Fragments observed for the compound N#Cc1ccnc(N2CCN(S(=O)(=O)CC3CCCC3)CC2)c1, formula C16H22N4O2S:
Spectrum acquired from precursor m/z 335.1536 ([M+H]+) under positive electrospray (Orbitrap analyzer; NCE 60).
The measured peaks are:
+++, above 30% of base peak	55.054 [C4H7+]
++, 5-30%	68.049 [C4H6N+] 83.085 [C6H11+] 120.055 [C6H6N3+] 146.071 [C8H8N3+]
+, below 5%	69.057 [C4H7N+]
